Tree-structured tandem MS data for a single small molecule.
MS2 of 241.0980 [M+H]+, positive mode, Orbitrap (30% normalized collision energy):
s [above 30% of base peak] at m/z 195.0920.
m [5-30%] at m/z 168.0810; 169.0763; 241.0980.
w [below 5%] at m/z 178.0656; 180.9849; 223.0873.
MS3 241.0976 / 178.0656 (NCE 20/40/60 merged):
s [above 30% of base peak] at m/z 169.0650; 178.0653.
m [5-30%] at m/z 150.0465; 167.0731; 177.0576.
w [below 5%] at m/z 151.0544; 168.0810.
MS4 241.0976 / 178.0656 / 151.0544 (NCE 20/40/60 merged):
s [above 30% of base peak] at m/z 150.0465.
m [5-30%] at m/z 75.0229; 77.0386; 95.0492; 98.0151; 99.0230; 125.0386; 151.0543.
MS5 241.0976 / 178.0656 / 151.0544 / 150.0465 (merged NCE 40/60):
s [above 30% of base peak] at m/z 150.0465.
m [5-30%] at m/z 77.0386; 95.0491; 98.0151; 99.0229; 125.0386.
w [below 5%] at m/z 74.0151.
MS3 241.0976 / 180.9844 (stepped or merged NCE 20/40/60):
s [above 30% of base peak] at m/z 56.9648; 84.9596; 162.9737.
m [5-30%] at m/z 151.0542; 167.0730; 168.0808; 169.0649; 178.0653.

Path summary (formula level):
C14H13N2O2+, minus CH5NO2 gives C13H8N+, minus CHN gives C12H7+, minus H gives C12H6+
Deduce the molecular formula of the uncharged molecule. C14H12N2O2. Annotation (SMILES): Nc1ccc(C=Cc2cccc(C(=O)O)n2)cc1.
